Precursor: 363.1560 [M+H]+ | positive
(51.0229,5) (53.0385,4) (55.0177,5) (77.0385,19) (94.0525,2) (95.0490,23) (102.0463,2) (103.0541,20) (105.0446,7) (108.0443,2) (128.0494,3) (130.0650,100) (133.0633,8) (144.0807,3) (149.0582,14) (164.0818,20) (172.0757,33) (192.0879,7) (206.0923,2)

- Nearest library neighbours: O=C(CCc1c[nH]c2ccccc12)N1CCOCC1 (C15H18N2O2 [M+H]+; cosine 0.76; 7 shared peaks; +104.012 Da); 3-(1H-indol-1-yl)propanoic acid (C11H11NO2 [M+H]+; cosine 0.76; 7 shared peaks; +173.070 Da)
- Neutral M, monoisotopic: 362.1491
- Possible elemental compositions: C15H23FN2O7 (-0.6 ppm), C19H18N6O2 (-1.1 ppm), C21H21F3O2 (-1.8 ppm), C17H28FO3PS (+1.8 ppm), C15H29ClF2O3S (-1.9 ppm); 51 CHNOPSFCl formulas within 5 ppm
- Empirical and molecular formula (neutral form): C19H18N6O2
- Peak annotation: 192.0879 C8H10N5O+; 172.0757 C11H10NO+; 130.0650 C9H8N+; 77.0385 C6H5+; 55.0177 C3H3O+
- SMILES: COc1ccc(NC(=O)CCc2c[nH]c3ccccc23)cc1-n1cnnn1
- Instrument: Orbitrap ID-X, MSn scans merged into one pseudo-MS2
- Collision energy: NCE 15/20/40/60 merged
